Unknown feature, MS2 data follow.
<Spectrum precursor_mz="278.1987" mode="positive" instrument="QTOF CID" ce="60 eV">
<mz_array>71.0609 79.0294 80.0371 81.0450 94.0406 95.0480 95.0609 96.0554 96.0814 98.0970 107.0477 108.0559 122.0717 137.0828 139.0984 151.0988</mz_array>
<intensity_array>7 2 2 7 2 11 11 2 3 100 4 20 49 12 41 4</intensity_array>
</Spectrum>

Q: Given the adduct [M+H]+, what is the neutral mass? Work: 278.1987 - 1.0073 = 277.1914 Da.
Considering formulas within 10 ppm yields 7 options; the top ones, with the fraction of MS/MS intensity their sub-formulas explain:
C11H24FN5O2 +0.1 ppm, 61%
C12H28N3O2P -1.8 ppm, 61%
C14H23N5O +4.2 ppm, 100%
C14H23N5O accounts for the largest share of fragment intensity and is selected (+4.2 ppm, RDBE 6).
The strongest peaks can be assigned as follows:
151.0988 C7H11N4+, loss of C7H13NO
139.0984 C6H11N4+, loss of C8H13NO
137.0828 C6H9N4+, loss of C8H15NO
122.0717 C6H8N3+, loss of C8H16N2O
108.0559 C5H6N3+, loss of C9H18N2O
107.0477 C7H7O+, loss of C7H17N5
98.0970 C6H12N+, loss of C8H12N4O
95.0480 C6H7O+, loss of C8H17N5
81.0450 C4H5N2+, loss of C10H19N3O
These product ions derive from c1cc(NCC2CCN(C(C)=O)CC2)nc(N(C)C)n1, molecular formula C14H23N5O.
Some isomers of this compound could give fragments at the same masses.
